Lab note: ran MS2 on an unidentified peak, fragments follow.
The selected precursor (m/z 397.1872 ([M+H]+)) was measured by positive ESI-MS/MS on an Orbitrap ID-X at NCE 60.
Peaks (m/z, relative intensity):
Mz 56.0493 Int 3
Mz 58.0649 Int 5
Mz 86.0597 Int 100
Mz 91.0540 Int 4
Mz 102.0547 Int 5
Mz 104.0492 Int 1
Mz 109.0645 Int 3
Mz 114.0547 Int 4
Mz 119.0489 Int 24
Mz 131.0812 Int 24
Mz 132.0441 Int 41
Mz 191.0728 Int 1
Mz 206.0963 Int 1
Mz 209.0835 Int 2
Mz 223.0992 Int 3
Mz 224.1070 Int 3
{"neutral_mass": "396.1798", "precursor_ion": "C21H25N4O4+", "fragments": "132.0441 C8H6NO+; 131.0812 C5H11N2O2+; 86.0597 C4H8NO+", "diagnostic_ions": "91.0540 = benzyl/tropylium", "formula": "C21H24N4O4", "rdbe": "12", "groups": "amide; urea; benzene ring; morpholine", "smiles": "Cc1ccc(C(=O)Nc2cccc(CNC(=O)N3CCOC(C(N)=O)C3)c2)cc1"}
